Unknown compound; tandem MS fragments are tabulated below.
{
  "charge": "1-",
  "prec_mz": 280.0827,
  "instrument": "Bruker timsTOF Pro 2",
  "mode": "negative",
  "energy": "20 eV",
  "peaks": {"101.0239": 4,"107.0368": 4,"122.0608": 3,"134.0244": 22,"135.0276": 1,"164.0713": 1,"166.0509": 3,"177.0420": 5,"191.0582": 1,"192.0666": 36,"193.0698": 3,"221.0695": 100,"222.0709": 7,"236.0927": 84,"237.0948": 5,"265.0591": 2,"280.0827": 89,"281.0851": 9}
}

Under [M-H]-, neutral M equals 280.0827 + 1.0073 = 281.0900 Da.
Of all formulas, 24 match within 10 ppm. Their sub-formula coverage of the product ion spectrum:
C13H15NO6 +0.1 ppm, 78%
C11H17F2NO3S +0.9 ppm, 69%
C9H16F5NOS +9.6 ppm, 52%
Fragment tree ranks C13H15NO6 first (+0.1 ppm, RDBE 7).
Fragments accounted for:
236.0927 C12H14NO4-, loss of carbon dioxide (CO2)
221.0695 C11H11NO4-, loss of C2H3O2
192.0666 C10H10NO3-, loss of C3H4O3
166.0509 C8H8NO3-, loss of C5H6O3
134.0244 C7H4NO2-, loss of C6H10O4
122.0608 C7H8NO-, loss of C6H6O5
101.0239 C4H5O3-, loss of C9H9NO3
The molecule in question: 2-(1,4-dioxane-2-amido)-5-methoxybenzoic acid (C13H15NO6), SMILES COc1ccc(NC(=O)C2COCCO2)c(C(=O)O)c1.
